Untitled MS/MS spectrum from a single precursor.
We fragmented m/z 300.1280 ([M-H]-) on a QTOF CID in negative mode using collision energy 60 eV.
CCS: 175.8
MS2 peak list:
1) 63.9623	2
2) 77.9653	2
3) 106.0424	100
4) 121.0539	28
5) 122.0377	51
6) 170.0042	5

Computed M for [M-H]-: 300.1280 + 1.0073 = 301.1353
Accurate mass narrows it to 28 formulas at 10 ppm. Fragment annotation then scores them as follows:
C14H23NO4S +1.7 ppm, 100%
C9H24ClN5O2S +4.5 ppm, 100%
C8H24N5O3PS +5.1 ppm, 100%
While C14H23NO4S and C9H24ClN5O2S explain an equal share of the peaks, the assignment goes to C14H23NO4S (+1.7 ppm, RDBE 4).
Assigned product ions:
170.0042 C7H6O3S-, loss of C7H16NO
106.0424 C7H6O-, loss of C7H16NO3S
Assigned: N-(1-hydroxybutan-2-yl)-3-methyl-4-propoxybenzene-1-sulfonamide / C14H23NO4S / CCCOc1ccc(S(=O)(=O)NC(CC)CO)cc1C
